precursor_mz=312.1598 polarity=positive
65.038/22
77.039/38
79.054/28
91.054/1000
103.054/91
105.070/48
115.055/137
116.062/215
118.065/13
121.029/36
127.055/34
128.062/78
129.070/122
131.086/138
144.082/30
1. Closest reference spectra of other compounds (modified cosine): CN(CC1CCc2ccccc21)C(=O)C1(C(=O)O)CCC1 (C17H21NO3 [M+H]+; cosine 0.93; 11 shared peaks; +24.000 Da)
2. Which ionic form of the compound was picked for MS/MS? [M+H]+
3. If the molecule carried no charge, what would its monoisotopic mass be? 311.1521
4. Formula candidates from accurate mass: C19H21NO3 (+1.2 ppm), C16H22FNO4 (-2.5 ppm), C9H22FN7O2S (-4.7 ppm), C14H30ClNS2 (+5.5 ppm), C15H17N7O (+9.9 ppm); 29 CHNOPSFCl formulas within 10 ppm
5. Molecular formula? C19H21NO3
6. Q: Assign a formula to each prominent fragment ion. 131.086 C10H11+; 129.070 C10H9+; 128.062 C10H8+; 116.062 C9H8+; 115.055 C9H7+; 105.070 C8H9+; 103.054 C8H7+; 91.054 C7H7+
7. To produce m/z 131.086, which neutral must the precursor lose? C9H11NO3
8. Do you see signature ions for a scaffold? 91.054 = benzyl/tropylium; 77.039 = phenyl
9. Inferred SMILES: O=C(O)c1ccccc1OCCN1CCC(c2ccccc2)C1
10. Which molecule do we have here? 2-[2-(3-phenylpyrrolidin-1-yl)ethoxy]benzoic acid
11. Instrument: Bruker timsTOF Pro 2
12. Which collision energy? 60 eV
13. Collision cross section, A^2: 173.6
